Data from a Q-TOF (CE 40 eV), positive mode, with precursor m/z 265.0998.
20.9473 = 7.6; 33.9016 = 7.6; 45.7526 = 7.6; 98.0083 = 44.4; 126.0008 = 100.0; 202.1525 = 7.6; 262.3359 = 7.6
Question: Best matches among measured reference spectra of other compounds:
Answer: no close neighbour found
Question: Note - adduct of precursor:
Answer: [M+H-H2O]+
Question: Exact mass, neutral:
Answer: 282.1038
Question: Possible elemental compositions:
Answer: C13H18N2O3S (-2.6 ppm), C13H15FN2O4 (+5.3 ppm), C8H16ClFN6O2 (+8.4 ppm); 33 CHNOPSFCl formulas within 10 ppm
Question: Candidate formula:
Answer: C13H18N2O3S
Question: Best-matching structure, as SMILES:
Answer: Cc1ncsc1C(=O)NC1(C(=O)O)CCC(C)CC1
